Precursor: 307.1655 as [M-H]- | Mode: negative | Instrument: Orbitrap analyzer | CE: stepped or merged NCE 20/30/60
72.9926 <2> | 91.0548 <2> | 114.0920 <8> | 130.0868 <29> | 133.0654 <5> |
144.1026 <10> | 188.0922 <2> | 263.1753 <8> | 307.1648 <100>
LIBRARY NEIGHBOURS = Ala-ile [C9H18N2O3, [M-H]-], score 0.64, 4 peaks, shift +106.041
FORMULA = C16H24N2O4
FRAGMENTS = 263.1753 C15H23N2O2-; 144.1026 C7H14NO2-; 130.0868 C6H12NO2-
CLASS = Organic acids and derivatives > Peptidomimetics > Hybrid peptides
SMILES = CC(C)CC(NC(=O)C(O)C(N)Cc1ccccc1)C(=O)O
NAME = Bestatin
